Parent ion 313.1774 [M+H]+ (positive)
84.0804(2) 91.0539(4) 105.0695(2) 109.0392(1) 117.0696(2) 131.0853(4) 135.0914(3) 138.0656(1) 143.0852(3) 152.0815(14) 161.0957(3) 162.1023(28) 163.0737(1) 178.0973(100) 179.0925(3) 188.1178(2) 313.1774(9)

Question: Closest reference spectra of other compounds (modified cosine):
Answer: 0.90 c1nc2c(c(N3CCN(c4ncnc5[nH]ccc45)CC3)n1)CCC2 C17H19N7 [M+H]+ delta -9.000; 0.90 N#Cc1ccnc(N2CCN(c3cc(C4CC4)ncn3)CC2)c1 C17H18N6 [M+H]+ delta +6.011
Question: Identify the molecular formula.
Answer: C16H20N6O
Question: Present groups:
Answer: methoxy, piperazine, pyrimidine
Question: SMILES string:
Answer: COc1ccnc(N2CCN(c3cc(C4CC4)ncn3)CC2)n1
Question: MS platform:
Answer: Orbitrap ID-X
Question: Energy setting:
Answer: NCE 45%
